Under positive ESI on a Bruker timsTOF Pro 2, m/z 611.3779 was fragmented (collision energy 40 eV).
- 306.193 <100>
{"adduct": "[2M+H]+", "formula": "C15H23N5O2", "precursor_ion": "C30H47N10O4+", "fragments": "306.193 C15H24N5O2+", "rdbe": "7"}
